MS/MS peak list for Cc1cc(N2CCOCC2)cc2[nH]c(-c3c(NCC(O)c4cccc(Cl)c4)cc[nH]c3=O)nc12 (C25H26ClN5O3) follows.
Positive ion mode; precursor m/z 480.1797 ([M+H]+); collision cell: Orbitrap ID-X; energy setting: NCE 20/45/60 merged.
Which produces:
|ProductMz|I(rel)|
|:---|:---|
|480.1792|1000|
|339.1641|433|
|336.1454|389|
|294.1351|462|
|292.1195|411|
|290.1038|714|
|280.1195|229|
|267.1116|289|
